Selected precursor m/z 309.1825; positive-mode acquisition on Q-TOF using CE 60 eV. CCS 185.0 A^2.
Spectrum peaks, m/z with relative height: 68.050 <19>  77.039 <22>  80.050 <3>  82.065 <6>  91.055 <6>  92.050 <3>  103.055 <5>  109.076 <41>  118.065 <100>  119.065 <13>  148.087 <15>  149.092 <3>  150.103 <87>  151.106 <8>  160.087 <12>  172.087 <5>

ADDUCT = [M+H]+
FORMULA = C17H20N6
FRAGMENTS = 172.087 C10H10N3+; 160.087 C9H10N3+; 150.103 C8H12N3+; 148.087 C8H10N3+; 109.076 C6H9N2+; 92.050 C6H6N+; 77.039 C6H5+
SMILES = Cc1nc(C)c(C)c(NCc2nnc(-c3ccccc3)n2C)n1
